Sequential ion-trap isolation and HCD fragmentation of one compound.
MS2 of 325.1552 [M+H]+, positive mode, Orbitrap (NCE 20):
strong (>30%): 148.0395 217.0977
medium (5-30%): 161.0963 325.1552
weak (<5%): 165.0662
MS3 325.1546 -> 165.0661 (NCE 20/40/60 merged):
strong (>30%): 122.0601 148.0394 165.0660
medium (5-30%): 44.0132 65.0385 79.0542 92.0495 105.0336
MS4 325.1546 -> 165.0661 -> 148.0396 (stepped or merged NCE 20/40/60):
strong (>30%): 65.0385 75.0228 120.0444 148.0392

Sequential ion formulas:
C19H21N2O3+ -(C11H12O)-> C8H9N2O2+ -(H3N)-> C8H6NO2+
1. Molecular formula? C19H20N2O3
2. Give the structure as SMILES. c1(C2CCCN2C(=O)c2cccc(C(N)=O)c2)ccccc1OC
